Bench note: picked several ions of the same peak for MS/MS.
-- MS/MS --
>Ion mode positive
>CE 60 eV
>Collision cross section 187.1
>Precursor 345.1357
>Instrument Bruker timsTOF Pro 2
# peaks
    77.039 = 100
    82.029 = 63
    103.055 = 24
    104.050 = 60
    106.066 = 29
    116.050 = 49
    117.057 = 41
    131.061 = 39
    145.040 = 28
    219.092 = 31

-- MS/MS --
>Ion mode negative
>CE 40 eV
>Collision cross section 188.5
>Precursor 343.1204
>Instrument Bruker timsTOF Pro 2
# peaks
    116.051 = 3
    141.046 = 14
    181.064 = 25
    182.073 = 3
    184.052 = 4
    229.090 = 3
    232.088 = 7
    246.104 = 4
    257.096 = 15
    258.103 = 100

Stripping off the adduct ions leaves 344.1284 from 345.1357 as [M+H]+, 344.1277 from 343.1204 as [M-H]-.
Question: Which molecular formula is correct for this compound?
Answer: C20H16N4O2
Question: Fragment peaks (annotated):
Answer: from the [M+H]+ precursor, 219.092 C15H11N2+, 82.029 C4H4NO+, 77.039 C6H5+
Question: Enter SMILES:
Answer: Cc1cc(C(=O)Nc2cc(-c3ccccc3)nn2-c2ccccc2)on1
